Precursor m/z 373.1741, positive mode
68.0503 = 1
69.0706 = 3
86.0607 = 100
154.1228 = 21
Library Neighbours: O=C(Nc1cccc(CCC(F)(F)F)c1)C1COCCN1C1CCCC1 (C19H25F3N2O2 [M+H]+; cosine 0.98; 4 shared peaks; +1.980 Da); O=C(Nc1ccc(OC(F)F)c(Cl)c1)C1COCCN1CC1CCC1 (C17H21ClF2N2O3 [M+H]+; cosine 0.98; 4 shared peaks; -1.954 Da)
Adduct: [M+H]+
Candidate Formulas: C18H23F3N2O3 (+2.0 ppm), C11H26FN6O5P (-4.9 ppm), C13H22ClFN10 (-8.9 ppm); 82 CHNOPSFCl formulas within 10 ppm
Formula: C18H23F3N2O3
Precursor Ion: C18H24F3N2O3+
Smiles: O=C(Nc1cccc(OCC(F)(F)F)c1)C1COCCN1C1CCCC1
Instrument: Bruker timsTOF Pro 2
Collision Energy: 60 eV
Ccs: 188.3
